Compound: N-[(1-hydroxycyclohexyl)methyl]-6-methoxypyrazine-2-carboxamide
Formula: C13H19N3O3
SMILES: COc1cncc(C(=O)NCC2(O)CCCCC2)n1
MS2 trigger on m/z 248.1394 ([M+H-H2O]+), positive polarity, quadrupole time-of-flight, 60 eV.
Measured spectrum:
Masse 67.0549, Int. 12
Masse 77.0386, Int. 4
Masse 79.0296, Int. 14
Masse 79.0526, Int. 5
Masse 80.0621, Int. 14
Masse 82.0290, Int. 19
Masse 82.0531, Int. 4
Masse 91.0541, Int. 4
Masse 93.0693, Int. 22
Masse 95.0867, Int. 20
Masse 109.0397, Int. 100
Masse 159.0787, Int. 9
Ion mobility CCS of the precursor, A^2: 156.2
